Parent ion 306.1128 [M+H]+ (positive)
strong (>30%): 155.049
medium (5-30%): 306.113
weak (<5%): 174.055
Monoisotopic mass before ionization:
305.1052
MolecularFormula:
C19H15NO3
Which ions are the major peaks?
155.049 C11H7O+
RDBE:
13
Proposed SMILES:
CC(=O)Nc1ccc(OC(=O)c2cccc3ccccc23)cc1
Instrument:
Orbitrap ID-X
CE:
NCE 15
